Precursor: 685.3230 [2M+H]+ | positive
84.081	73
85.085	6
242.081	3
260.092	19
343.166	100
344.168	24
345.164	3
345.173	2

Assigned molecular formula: C19H22N2O4. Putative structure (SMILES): CCc1ccc(C(=O)Nc2cccc(C(=O)OC3CCNCC3)c2)o1. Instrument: Bruker timsTOF Pro 2. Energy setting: 40 eV. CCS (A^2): 276.4.
